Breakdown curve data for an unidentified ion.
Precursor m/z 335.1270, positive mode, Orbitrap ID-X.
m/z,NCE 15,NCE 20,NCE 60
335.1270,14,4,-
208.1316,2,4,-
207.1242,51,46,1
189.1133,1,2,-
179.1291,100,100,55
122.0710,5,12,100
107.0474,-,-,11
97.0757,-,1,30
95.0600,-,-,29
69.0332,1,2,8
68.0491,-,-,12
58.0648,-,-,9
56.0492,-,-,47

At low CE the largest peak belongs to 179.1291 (C9H15N4+); by high CE, 122.0710 (C6H8N3+) is largest.
Adduct	[M+H]+
Fragments	207.1242 C10H15N4O+; 179.1291 C9H15N4+; 122.0710 C6H8N3+; 107.0474 C5H5N3+; 97.0757 C5H9N2+; 95.0600 C5H7N2+; 68.0491 C4H6N+; 56.0492 C3H6N+
Formula	C16H19ClN4O2
Smiles	Cc1c(C=NNC(=O)C(C)(C)Oc2ccc(Cl)cc2)cnn1C
